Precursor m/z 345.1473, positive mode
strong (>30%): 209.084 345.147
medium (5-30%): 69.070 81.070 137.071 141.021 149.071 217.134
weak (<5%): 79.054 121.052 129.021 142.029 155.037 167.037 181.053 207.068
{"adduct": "[M+H]+", "neutral_mass": "344.1404", "candidate_formulas": "C18H21ClN4O (-1.1 ppm), C15H21F5O3 (-3.1 ppm), C11H18ClFN10 (+3.4 ppm); 35 CHNOPSFCl formulas within 5 ppm", "formula": "C18H21ClN4O", "precursor_ion": "C18H22ClN4O+", "fragments": "209.084 C11H14ClN2+; 141.021 C6H6ClN2+; 137.071 C7H9N2O+", "smiles": "O=c1ccc(C2CC2)nn1CC1CCN(c2ccncc2Cl)CC1", "instrument": "Orbitrap ID-X", "collision_energy": "NCE 45%"}
